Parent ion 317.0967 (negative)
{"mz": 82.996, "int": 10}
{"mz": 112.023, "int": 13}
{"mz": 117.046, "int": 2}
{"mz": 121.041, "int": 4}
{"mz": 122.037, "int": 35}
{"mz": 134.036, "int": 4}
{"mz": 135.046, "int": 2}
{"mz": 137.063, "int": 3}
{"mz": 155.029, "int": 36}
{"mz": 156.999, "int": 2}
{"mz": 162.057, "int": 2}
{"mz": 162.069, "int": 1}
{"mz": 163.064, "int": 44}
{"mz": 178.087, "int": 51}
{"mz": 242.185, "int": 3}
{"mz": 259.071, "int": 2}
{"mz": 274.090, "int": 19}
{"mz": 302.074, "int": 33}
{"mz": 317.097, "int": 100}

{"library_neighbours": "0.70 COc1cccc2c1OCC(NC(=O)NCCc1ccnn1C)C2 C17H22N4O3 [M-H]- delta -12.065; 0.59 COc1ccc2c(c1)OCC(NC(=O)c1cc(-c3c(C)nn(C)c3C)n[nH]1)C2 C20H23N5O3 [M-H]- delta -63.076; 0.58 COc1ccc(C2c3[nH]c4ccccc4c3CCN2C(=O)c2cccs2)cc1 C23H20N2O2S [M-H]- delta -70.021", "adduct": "[M-H]-", "formula": "C16H18N2O3S", "neutral_losses": "CH3 (a methyl radical) to 302.074", "rdbe": "9", "name": "1-(8-methoxy-3,4-dihydro-2H-1-benzopyran-3-yl)-3-[(thiophen-2-yl)methyl]urea", "smiles": "O=C(NCc1cccs1)NC1COc2c(cccc2OC)C1", "instrument": "Bruker timsTOF Pro 2", "collision_energy": "stepped 20/40/60 eV", "ccs": "177.1"}
